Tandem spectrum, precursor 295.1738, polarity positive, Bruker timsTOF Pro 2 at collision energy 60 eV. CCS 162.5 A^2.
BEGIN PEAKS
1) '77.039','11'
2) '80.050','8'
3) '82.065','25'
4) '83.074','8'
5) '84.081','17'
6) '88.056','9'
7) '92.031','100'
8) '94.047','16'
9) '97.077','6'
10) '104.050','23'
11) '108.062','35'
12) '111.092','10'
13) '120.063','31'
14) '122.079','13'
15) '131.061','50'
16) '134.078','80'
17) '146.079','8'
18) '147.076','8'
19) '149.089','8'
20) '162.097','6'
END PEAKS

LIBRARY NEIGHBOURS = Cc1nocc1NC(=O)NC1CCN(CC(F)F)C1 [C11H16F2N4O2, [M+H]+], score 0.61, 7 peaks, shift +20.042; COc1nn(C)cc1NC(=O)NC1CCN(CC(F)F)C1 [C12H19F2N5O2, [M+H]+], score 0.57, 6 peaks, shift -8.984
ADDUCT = [M+H]+
NEUTRAL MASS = 294.1656
CANDIDATE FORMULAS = C15H20F2N4 (+3.1 ppm), C9H22N6O5 (+4.6 ppm), C14H30O2S2 (-7.5 ppm); 17 CHNOPSFCl formulas within 10 ppm
FORMULA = C15H20F2N4
PRECURSOR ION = C15H21F2N4+
FRAGMENTS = 134.078 C6H10F2N+, 131.061 C8H7N2+, 120.063 C5H8F2N+, 108.062 C4H8F2N+, 92.031 C3H4F2N+
DIAGNOSTIC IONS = 77.039 = phenyl
SMILES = FC(F)CN1CCCN(Cc2nc3ccccc3[nH]2)CC1
